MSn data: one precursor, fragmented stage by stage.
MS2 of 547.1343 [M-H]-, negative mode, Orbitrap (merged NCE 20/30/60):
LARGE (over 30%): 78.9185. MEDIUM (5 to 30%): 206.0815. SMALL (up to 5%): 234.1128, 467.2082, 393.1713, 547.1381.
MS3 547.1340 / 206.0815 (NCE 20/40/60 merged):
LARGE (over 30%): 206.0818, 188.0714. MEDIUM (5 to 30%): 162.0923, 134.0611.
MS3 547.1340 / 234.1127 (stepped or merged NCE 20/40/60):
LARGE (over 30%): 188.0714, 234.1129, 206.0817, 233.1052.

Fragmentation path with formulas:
C28H28BrN4O3-, minus C15H12BrN3 gives C13H16NO3-
Question: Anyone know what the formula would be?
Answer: C28H29BrN4O3
Question: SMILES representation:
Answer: CCOC(=O)C(Cc1ccc(Nc2nccc3ccncc23)cc1)NC1=C(Br)C(=O)C12CCCCC2
Question: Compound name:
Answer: Zaurategrast ethyl ester
